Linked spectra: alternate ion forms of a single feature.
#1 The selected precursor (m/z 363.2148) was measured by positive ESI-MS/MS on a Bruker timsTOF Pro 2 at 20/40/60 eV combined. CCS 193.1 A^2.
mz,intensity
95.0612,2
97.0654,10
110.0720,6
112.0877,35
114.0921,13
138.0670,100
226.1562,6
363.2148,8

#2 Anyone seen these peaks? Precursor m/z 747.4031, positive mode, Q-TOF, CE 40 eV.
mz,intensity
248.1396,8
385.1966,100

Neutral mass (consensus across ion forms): 362.2075 from 363.2148 as [M+H]+; 362.2069 from 747.4031 as [2M+Na]+
Predicted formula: C17H26N6O3. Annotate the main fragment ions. from the [M+H]+ precursor, 138.0670 C6H8N3O+; 114.0921 C6H12NO+; 112.0877 C5H10N3+; 110.0720 C5H8N3+; 97.0654 C6H9O+. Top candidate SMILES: Cc1cc(NC(=O)NC(c2nc(C(C)C)no2)C2CCOCC2)nn1C. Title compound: 3-(1,5-dimethyl-1H-pyrazol-3-yl)-1-[(oxan-4-yl)[3-(propan-2-yl)-1,2,4-oxadiazol-5-yl]methyl]urea.
